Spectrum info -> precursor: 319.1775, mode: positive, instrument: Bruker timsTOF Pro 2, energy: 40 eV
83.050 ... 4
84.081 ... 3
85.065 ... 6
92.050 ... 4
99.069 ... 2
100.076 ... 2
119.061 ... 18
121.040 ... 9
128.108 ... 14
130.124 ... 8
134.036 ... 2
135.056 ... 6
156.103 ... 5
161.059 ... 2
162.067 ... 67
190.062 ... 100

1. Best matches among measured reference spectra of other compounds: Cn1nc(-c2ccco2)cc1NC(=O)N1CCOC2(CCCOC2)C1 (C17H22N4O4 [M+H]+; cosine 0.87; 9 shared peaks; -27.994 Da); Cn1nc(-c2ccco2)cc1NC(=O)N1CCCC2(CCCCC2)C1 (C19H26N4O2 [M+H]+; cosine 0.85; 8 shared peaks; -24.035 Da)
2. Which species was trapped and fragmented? [M+H]+
3. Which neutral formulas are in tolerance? C16H22N4O3 (+3.2 ppm), C14H24F2N4S (+3.9 ppm), C21H22N2O (-9.4 ppm); 24 CHNOPSFCl formulas within 10 ppm
4. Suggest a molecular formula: C16H22N4O3
5. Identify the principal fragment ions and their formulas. 190.062 C9H8N3O2+; 162.067 C8H8N3O+; 128.108 C7H14NO+; 121.040 C6H5N2O+; 119.061 C7H7N2+
6. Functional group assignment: urea; furan; pyrazole
7. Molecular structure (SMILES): CCN(CC1CCCO1)C(=O)Nc1cc(-c2ccco2)nn1C
